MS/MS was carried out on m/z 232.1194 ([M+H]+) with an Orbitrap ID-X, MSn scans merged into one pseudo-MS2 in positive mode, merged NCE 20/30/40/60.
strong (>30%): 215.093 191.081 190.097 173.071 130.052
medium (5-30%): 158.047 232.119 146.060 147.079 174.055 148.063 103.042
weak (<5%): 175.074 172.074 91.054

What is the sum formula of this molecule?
C11H13N5O
Give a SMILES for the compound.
NC(N)=Nc1nc(C)c2ccc(OC)cc2n1
Annotated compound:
MPO-IN-28
